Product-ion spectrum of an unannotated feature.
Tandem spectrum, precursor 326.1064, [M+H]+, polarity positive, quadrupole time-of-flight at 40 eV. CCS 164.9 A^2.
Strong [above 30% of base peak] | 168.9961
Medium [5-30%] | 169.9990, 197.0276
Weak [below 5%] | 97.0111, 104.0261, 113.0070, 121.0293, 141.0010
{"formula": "C15H19NO5S", "smiles": "CCS(=O)(=O)c1ccccc1C(=O)N1CCCC(C(=O)O)C1"}
